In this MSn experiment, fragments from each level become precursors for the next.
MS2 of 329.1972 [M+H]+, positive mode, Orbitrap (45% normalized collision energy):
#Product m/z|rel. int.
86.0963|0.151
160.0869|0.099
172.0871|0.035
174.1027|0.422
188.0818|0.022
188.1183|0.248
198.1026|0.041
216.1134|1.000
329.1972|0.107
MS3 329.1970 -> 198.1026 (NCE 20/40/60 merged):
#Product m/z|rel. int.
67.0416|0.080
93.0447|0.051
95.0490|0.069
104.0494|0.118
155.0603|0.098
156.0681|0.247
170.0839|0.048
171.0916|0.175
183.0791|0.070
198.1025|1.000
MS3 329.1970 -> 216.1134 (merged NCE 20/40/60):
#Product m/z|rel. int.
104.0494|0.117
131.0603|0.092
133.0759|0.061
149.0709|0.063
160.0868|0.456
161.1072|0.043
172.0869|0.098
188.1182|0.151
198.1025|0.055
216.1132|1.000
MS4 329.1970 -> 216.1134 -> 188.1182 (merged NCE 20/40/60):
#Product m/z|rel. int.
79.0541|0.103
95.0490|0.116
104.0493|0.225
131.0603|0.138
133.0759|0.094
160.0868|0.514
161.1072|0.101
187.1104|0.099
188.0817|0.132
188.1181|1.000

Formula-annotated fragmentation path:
C18H25N4O2+ -(C6H13NO2)-> C12H12N3+
C18H25N4O2+ -(C6H11NO)-> C12H14N3O+ -(CO)-> C11H14N3+
Q: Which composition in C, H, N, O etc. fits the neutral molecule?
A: C18H24N4O2
Q: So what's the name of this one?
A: 4,6-dimethyl-2-[2-(piperidine-1-carbonyl)morpholin-4-yl]pyridine-3-carbonitrile
Q: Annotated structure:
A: Cc1cc(C)c(C#N)c(N2CCOC(C(=O)N3CCCCC3)C2)n1
